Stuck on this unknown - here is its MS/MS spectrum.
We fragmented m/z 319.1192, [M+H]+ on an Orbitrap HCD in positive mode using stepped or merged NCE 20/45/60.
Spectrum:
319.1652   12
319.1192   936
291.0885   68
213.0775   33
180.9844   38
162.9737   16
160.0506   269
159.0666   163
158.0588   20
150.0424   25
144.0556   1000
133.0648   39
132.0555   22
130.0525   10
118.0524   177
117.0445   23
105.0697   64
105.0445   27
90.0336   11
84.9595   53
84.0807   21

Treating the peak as [M+H]+ leaves a neutral of 319.1192 - 1.0073 = 318.1119 Da.
There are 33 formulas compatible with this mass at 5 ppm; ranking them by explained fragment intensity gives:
C9H16FN8O2P +0.4 ppm, 97%
C18H14N4O2 +0.8 ppm, 95%
C15H15FN4O3 -2.8 ppm, 95%
Parsimony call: C18H14N4O2 (+0.8 ppm, RDBE 14) beats C9H16FN8O2P, which covers the fragments equally but needs more heteroatom kinds.
Main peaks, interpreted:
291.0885 C16H11N4O2+, loss of ethylene (C2H4)
159.0666 C8H7N4+, loss of C10H8O2
133.0648 C9H9O+, loss of C9H6N4O
118.0524 C7H6N2+, loss of C11H9N2O2
105.0697 C8H9+, loss of C10H6N4O2
Compound: c1ccc2c(c1)OCCC2c1nc(-c2ccc3nc[nH]c3c2)no1; Formula: C18H14N4O2
